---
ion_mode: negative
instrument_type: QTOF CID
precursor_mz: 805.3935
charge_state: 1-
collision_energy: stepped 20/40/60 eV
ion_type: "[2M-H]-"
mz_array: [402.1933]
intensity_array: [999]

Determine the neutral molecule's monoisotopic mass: 403.2008
Elemental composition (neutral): C23H25N5O2
Major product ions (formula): 402.1933 C23H24N5O2-
